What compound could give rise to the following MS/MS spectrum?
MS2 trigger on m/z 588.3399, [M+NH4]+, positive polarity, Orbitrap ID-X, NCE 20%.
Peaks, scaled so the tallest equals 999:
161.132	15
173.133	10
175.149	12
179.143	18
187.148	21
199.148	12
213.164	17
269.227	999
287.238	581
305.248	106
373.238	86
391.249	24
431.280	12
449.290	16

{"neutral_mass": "570.3040", "precursor_ion": "C29H50NO11+", "fragments": "305.248 C20H33O2+, 287.238 C20H31O+, 269.227 C20H29+", "formula": "C29H46O11", "rdbe": "7", "class": "Terpene glycosides", "groups": "carboxylic acid, ester, alcohol, glycoside", "smiles": "C=C1C(OC2OC(CO)C(O)C(O)C2O)CC2C(C)(C)C(O)CCC2(C)C1CCC(C)=CCOC(=O)CC(=O)O"}
